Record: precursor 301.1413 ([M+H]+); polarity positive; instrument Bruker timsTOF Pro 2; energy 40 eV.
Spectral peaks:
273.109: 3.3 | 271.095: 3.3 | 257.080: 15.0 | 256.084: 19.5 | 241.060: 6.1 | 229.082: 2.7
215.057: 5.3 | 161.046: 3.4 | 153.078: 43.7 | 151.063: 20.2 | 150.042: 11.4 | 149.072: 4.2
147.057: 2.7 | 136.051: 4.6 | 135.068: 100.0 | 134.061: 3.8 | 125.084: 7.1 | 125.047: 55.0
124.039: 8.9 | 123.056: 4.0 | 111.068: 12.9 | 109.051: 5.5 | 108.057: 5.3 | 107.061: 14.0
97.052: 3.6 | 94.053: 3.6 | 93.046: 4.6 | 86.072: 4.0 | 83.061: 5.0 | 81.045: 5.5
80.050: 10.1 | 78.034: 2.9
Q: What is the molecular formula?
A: C14H16N6O2
Q: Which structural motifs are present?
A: methoxy, aniline nitrogen, benzene ring, pyrazole
Q: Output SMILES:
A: c1cc(OC)ccc1-c1noc(-c2c(NCC)n[nH]c2N)n1
Q: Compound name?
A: N3-ethyl-4-[3-(4-methoxyphenyl)-1,2,4-oxadiazol-5-yl]-1H-pyrazole-3,5-diamine
